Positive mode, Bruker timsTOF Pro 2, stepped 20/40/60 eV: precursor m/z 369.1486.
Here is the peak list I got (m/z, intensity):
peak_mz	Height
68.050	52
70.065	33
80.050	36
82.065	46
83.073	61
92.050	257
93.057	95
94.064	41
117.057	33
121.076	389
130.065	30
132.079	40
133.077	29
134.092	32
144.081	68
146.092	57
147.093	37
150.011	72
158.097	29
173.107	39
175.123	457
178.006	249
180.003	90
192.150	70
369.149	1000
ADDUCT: [M+H]+
FORMULA: C20H21ClN4O
SMILES: O=C(NC1CCN(Cc2ccccn2)CC1)c1[nH]c2ccccc2c1Cl
